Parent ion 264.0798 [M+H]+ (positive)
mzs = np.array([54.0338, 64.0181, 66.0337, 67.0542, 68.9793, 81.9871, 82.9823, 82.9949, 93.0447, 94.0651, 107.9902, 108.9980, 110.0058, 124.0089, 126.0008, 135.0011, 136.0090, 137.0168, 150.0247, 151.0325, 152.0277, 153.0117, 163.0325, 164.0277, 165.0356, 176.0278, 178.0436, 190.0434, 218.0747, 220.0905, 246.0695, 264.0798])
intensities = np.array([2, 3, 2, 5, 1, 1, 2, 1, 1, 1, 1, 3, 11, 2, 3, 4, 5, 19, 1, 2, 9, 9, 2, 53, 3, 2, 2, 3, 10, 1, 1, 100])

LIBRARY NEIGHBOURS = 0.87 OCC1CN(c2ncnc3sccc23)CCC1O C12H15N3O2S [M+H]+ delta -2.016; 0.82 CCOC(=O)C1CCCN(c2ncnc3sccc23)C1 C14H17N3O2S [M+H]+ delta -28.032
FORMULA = C12H13N3O2S
NEUTRAL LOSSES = CH2O2 (formic acid (or H2O + CO)) to 218.0747
SMILES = O=C(O)C1CCCN(c2ncnc3sccc23)C1
INSTRUMENT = Orbitrap ID-X, MSn scans merged into one pseudo-MS2
COLLISION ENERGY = merged NCE 20/40/60
